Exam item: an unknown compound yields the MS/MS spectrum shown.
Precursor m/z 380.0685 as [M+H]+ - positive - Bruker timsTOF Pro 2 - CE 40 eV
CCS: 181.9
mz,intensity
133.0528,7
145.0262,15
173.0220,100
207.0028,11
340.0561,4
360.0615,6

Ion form [M+H]+; neutral M computed as 380.0685 - 1.0073 = 379.0612.
Within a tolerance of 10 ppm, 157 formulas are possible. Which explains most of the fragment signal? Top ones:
C14H13F4N3O3S -0.4 ppm, 100%
C10H12F3N9S2 +0.8 ppm, 100%
C12H15F5NO5P +1.1 ppm, 100%
C17H12F3N3O2S +2.6 ppm, 100%
C10H12F3N9S2 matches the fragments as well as C17H12F3N3O2S; still, the formula is C17H12F3N3O2S (+2.6 ppm, RDBE 12).
Peak-by-peak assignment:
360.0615 C17H12F2N3O2S+, loss of hydrogen fluoride (FH)
340.0561 C17H11FN3O2S+, loss of F2H2
145.0262 C7H4F3+, loss of C10H9N3O2S
Fragment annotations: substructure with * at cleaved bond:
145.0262 *c1ccccc1C(F)(F)F
With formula C17H12F3N3O2S, the structure that explains the spectrum is COc1ccc(-c2nsc(NC(=O)c3ccccc3C(F)(F)F)n2)cc1.
